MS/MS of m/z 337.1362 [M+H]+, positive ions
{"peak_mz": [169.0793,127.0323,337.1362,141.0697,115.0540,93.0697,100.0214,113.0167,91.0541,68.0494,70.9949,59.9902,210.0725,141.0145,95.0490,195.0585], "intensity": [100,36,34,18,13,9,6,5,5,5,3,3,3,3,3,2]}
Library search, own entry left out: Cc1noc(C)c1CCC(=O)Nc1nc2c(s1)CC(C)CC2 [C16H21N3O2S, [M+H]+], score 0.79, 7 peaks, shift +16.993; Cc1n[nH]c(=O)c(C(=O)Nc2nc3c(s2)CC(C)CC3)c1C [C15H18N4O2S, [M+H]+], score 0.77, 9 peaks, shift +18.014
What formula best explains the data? C20H20N2OS
Top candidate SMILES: CC1CCc2nc(NC(=O)Cc3cccc4ccccc34)sc2C1
Which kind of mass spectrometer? Orbitrap ID-X, MSn scans merged into one pseudo-MS2
CE: merged NCE 20/40/45/60
